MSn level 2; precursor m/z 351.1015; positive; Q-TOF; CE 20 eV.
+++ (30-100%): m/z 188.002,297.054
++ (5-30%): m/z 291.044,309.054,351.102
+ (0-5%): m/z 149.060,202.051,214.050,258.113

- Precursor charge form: [M+H]+
- Composition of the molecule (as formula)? C16H18N2O5S
- MS2 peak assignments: 309.054 C13H13N2O5S+, 297.054 C12H13N2O5S+, 291.044 C13H11N2O4S+, 188.002 C6H6NO4S+
- Proposed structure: CNS(=O)(=O)c1cc(C(=O)Nc2ccccc2OCC2CC2)co1
- Name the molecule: N-[2-(cyclopropylmethoxy)phenyl]-5-(methylsulfamoyl)furan-3-carboxamide
